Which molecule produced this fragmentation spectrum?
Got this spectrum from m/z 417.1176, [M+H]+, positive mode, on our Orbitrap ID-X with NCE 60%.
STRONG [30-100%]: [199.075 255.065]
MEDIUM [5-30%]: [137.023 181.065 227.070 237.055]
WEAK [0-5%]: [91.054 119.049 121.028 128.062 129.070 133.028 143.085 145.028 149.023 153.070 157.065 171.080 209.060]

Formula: C21H20O9
Name: Daidzin
Smiles: O=c1c(-c2ccc(O)cc2)coc2cc(OC3OC(CO)C(O)C(O)C3O)ccc12
